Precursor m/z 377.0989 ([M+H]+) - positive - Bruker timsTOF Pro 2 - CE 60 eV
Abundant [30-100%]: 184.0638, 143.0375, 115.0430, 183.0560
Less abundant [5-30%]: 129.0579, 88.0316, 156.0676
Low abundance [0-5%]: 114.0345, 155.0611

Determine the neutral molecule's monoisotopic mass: 376.0899
Formula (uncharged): C17H21BrN4O
Product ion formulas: 184.0638 C11H8N2O+, 183.0560 C11H7N2O+, 156.0676 C10H8N2+
Give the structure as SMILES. CNCC1CCN(C(=O)c2cc(C)n(-c3ccc(Br)cc3)n2)C1
Any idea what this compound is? ({1-[1-(4-bromophenyl)-5-methyl-1H-pyrazole-3-carbonyl]pyrrolidin-3-yl}methyl)(methyl)amine
